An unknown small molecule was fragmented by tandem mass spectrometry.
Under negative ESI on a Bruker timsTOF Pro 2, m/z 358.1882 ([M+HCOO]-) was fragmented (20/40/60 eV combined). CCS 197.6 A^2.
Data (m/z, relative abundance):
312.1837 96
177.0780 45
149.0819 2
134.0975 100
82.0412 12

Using [M+HCOO]-, the arithmetic 358.1882 - 44.9982 gives 313.1900 Da for M.
Elemental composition C17H23N5O (-0.8 ppm, RDBE 9), picked from 17 formulas within 10 ppm.
With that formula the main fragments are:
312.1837 C17H22N5O-, loss of formic acid from the adduct (CH2O2)
177.0780 C8H9N4O-, loss of C10H15NO2
134.0975 C9H12N-, loss of C9H12N4O3
82.0412 C3H4N3-, loss of C15H20N2O3
Assign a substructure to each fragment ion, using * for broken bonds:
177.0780 *C(=O)NC1CCCn2nc(C)nc21
134.0975 *Nc1ccc(CCC)cc1
82.0412 *c1nc(C)nn1*
Best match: CCCc1ccc(NC(=O)NC2CCCn3nc(C)nc32)cc1 [C17H23N5O]
